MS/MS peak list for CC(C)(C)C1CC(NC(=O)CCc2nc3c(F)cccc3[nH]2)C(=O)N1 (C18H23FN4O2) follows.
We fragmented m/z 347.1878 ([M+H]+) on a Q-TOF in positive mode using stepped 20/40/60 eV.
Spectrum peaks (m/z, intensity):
above 30% of base peak	191.0621	347.1886	149.0514
5-30%	163.0671	86.0967	157.1340
below 5%	110.0404	143.0604	122.0405	129.0446
